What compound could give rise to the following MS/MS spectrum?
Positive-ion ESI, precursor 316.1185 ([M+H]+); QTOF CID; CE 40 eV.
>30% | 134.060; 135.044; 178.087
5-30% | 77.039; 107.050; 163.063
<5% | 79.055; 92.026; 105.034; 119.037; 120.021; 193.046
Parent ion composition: C17H18NO5+
Note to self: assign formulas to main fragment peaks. 178.087 C10H12NO2+; 163.063 C9H9NO2+; 135.044 C8H7O2+; 134.060 C8H8NO+; 107.050 C7H7O+
Diagnostic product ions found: 135.044 = methylenedioxybenzyl or methoxybenzoyl; 77.039 = phenyl
What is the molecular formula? C17H17NO5
RDBE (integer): 10
Groups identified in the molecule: amide, methoxy, benzene ring
Write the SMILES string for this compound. COc1ccccc1C(=O)NCCOc1ccc2c(c1)OCO2
What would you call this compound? N-[2-(1,3-dioxaindan-5-yloxy)ethyl]-2-methoxybenzamide
